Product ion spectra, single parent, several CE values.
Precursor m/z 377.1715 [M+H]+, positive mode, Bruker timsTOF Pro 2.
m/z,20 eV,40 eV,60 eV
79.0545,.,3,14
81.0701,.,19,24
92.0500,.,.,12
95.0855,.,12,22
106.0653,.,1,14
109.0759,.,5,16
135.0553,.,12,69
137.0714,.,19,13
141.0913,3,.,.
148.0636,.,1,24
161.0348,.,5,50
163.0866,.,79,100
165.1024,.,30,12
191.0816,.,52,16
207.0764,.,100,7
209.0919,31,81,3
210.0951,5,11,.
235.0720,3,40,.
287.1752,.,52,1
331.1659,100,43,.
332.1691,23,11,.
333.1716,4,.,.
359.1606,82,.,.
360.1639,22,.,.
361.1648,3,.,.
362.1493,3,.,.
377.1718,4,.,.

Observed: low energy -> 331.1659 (C18H23N2O4+) base peak; high energy -> 163.0866 (C9H11N2O+) base peak.
Q: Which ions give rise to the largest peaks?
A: 359.1606 C19H23N2O5+; 331.1659 C18H23N2O4+; 287.1752 C17H23N2O2+; 235.0720 C11H11N2O4+; 209.0919 C10H13N2O3+; 207.0764 C10H11N2O3+; 191.0816 C10H11N2O2+; 165.1024 C9H13N2O+
Q: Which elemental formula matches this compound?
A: C19H24N2O6
Q: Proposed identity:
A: 1-({[3-methoxy-4-(2-oxo-1,3-oxazolidin-3-yl)phenyl]carbamoyl}methyl)cyclohexane-1-carboxylic acid
Q: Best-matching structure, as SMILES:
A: COc1cc(NC(=O)CC2(C(=O)O)CCCCC2)ccc1N1CCOC1=O
